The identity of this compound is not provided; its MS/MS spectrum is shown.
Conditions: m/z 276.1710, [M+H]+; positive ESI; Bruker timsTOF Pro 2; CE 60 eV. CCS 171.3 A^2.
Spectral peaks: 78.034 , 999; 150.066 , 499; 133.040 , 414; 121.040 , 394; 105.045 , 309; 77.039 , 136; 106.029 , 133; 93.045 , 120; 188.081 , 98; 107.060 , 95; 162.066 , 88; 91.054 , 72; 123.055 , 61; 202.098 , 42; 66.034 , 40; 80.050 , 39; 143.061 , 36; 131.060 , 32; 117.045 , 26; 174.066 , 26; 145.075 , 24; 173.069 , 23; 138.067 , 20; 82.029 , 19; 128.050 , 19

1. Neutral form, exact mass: 275.1634
2. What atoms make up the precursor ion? C15H22N3O2+
3. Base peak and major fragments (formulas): 150.066 C7H8N3O+; 133.040 C7H5N2O+; 121.040 C6H5N2O+; 105.045 C6H5N2+; 78.034 C5H4N+
4. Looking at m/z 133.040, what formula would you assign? C7H5N2O+
5. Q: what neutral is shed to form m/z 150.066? C8H14O
6. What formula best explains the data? C15H21N3O2
7. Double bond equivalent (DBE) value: 7
8. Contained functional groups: amide, aniline nitrogen, pyridine, pyrrolidine
9. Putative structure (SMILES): CCOC1CC2(CCN(c3ccc(C(N)=O)cn3)C2)C1
